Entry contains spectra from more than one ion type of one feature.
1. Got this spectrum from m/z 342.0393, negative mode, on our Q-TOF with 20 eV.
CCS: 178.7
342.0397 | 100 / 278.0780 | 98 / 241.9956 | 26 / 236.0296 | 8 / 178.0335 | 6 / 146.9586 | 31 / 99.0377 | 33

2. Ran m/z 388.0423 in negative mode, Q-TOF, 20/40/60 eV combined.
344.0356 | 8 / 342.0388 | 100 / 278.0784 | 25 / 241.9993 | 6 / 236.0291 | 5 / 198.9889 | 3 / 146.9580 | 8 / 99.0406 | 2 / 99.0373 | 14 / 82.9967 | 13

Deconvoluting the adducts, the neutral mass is 343.0466 from 342.0393 as [M-H]-, 343.0441 from 388.0423 as [M+HCOO]-.
Formula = C13H14FN3O3S2
Fragments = from the [M-H]- precursor, 278.0780 C13H13FN3OS-, 241.9956 C9H8NO3S2-, 236.0296 C10H7FN3OS-, 178.0335 C9H8NOS-, 99.0377 C4H4FN2-
Smiles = Cc1[nH]nc(C(=O)NC2CC(C)S(=O)(=O)c3sccc32)c1F
